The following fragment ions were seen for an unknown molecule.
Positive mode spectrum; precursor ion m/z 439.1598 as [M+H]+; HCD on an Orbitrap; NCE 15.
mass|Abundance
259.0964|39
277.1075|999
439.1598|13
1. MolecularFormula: C21H26O10
2. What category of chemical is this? Organoheterocyclic compounds > Benzopyrans > 1-benzopyrans
3. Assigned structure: OCC1OC(OC(C)(C)C2Cc3c(cc4oc(C)cc(=O)c4c3O)O2)C(O)C(O)C1O
4. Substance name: Monnieriside g
5. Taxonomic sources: Cnidium monnieri
